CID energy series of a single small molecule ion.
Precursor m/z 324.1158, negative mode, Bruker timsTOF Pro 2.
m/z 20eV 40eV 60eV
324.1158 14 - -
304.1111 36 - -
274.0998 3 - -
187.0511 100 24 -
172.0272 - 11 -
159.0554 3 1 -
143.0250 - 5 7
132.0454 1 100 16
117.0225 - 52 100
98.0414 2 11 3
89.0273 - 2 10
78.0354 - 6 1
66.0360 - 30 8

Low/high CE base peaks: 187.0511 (C10H7N2O2-) / 117.0225 (C7H3NO-).
Adduct	[M-H]-
Formula	C15H17F2N3O3
Name	N-[(4-cyano-3-methoxyphenyl)methyl]-4,4-difluoro-2-(hydroxymethyl)pyrrolidine-1-carboxamide
Smiles	COc1cc(CNC(=O)N2CC(F)(F)CC2CO)ccc1C#N
